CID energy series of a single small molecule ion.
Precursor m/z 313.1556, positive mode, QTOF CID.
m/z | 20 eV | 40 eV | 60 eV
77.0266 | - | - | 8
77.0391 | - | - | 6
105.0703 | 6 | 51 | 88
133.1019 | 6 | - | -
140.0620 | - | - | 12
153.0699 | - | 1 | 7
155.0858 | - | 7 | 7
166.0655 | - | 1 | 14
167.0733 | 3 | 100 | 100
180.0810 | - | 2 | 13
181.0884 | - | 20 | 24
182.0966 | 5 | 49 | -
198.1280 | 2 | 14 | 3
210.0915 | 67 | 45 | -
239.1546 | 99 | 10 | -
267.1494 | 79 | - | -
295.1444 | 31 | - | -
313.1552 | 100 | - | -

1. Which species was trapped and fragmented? [M+H]+
2. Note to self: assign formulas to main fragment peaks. 295.1444 C18H19N2O2+, 267.1494 C17H19N2O+, 239.1546 C16H19N2+, 105.0703 C8H9+
3. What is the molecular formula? C18H20N2O3
4. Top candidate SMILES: Cc1ccccc1CC(C)N(C)C(=O)c1ccnc(C(=O)O)c1
